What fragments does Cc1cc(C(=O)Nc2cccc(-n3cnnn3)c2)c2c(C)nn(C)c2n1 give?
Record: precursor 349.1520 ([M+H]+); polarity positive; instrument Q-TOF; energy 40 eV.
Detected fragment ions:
ABUNDANT (>30%): 160.0874 [C9H10N3+]
LESS ABUNDANT (5-30%): 188.0824 [C10H10N3O+]	162.1023 [C9H12N3+]	146.0716 [C8H8N3+]
LOW ABUNDANCE (<5%): 321.1464	178.0979	119.0611	133.0762	92.0498 [C6H6N+]	118.0655	293.1514
CCS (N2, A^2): 175.2
